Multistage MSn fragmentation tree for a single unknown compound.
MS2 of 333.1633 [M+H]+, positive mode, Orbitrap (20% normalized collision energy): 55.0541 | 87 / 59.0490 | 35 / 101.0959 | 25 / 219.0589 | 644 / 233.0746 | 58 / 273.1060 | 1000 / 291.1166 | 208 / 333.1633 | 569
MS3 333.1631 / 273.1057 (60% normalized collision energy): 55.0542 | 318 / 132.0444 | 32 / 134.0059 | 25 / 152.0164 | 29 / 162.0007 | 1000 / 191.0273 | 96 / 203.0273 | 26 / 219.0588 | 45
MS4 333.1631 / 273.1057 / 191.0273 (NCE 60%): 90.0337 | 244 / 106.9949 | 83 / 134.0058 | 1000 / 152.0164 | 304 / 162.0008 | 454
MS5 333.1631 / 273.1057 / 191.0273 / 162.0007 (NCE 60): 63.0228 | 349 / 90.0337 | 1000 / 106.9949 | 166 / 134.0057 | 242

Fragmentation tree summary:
C18H25N2O2S+, minus C3H8O gives C15H17N2OS+, minus C6H10 gives C9H7N2OS+, minus CH3N gives C8H4NOS+
FORMULA: C18H24N2O2S
SMILES: CC(C)OCCCn1c(SCC2CC2)nc2ccccc2c1=O
